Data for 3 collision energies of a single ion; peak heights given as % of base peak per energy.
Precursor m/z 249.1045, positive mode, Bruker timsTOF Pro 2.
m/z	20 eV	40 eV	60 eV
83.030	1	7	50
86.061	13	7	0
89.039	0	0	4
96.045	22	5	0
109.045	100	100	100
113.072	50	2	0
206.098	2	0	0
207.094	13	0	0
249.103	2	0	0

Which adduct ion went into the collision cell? [M+H]+. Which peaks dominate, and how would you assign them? 207.094 C11H12FN2O+; 113.072 C5H9N2O+; 109.045 C7H6F+. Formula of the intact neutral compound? C13H13FN2O2. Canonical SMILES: Cc1noc(C)c1NC(=O)Cc1ccccc1F.
